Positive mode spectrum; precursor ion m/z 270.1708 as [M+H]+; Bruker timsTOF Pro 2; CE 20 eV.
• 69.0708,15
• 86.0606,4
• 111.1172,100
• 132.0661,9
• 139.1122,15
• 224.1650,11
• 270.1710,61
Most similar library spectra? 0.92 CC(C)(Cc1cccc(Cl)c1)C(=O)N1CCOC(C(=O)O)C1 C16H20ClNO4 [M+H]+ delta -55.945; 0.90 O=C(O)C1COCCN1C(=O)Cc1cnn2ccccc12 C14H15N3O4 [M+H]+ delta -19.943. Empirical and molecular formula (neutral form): C14H23NO4. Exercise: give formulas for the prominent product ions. 139.1122 C9H15O+, 111.1172 C8H15+, 69.0708 C5H9+. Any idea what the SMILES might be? CC(C)CC1(C(=O)N2CCOC(C(=O)O)C2)CCC1. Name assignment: 4-[1-(2-methylpropyl)cyclobutanecarbonyl]morpholine-2-carboxylic acid.
